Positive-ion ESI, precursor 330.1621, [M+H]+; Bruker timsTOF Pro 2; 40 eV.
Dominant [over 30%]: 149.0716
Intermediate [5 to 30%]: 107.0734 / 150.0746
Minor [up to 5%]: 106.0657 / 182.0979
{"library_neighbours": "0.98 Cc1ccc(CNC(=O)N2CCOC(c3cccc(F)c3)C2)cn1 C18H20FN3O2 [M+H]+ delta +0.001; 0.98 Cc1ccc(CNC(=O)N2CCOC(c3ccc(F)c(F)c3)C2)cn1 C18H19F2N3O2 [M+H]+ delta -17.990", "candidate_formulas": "C12H28ClN3O3S (+2.5 ppm), C18H20FN3O2 (+2.6 ppm), C17H28ClNOS (-9.7 ppm); 42 CHNOPSFCl formulas within 10 ppm", "formula": "C18H20FN3O2", "precursor_ion": "C18H21FN3O2+", "smiles": "Cc1ccc(CNC(=O)N2CCOC(c3ccccc3F)C2)cn1"}
